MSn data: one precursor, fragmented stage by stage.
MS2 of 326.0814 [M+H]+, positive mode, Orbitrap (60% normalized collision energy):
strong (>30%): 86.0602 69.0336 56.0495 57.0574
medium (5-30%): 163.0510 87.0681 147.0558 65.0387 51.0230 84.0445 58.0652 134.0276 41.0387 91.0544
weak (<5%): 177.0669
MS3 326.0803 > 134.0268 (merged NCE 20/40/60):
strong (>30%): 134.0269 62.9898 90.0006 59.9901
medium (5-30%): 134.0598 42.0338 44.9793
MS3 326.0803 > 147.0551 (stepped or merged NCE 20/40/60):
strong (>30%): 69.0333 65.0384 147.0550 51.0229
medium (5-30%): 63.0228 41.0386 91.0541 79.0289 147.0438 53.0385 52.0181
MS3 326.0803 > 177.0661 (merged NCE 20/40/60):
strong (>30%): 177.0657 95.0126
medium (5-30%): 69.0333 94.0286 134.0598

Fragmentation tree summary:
C13H16N3O5S+ -(C9H8N2O3)-> C4H8NO2S+
C13H16N3O5S+ -(C5H9NO4S)-> C8H7N2O+
C13H16N3O5S+ -(C4H7NO3S)-> C9H9N2O2+
{"formula": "C13H15N3O5S", "smiles": "N1(S(=O)(=O)c2ccc(-c3nnc(C4CC4)o3)o2)CCOCC1", "name": "4-{[5-(5-CYCLOPROPYL-1,3,4-OXADIAZOL-2-YL)FURAN-2-YL]SULFONYL}MORPHOLINE"}
